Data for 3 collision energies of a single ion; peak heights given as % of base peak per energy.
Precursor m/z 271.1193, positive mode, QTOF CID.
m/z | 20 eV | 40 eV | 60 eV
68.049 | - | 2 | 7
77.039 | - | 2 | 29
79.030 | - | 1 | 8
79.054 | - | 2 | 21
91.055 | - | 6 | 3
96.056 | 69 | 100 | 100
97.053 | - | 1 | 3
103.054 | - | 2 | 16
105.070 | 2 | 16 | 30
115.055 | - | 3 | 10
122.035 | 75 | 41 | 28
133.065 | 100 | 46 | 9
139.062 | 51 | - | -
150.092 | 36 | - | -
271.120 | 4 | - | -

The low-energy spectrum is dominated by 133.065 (C9H9O+), the high-energy spectrum by 96.056 (C4H6N3+).
Precursor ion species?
[M+H]+
Note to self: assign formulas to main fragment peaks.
150.092 C9H12NO+, 139.062 C5H7N4O+, 133.065 C9H9O+, 122.035 C5H4N3O+, 115.055 C9H7+, 105.070 C8H9+, 103.054 C8H7+, 96.056 C4H6N3+
Formula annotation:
C14H14N4O2
What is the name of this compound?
3-[(1S,2R)-2-hydroxy-2,3-dihydro-1H-inden-1-yl]-1-(pyridazin-3-yl)urea
Propose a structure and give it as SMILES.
O=C(Nc1cccnn1)NC1c2ccccc2CC1O
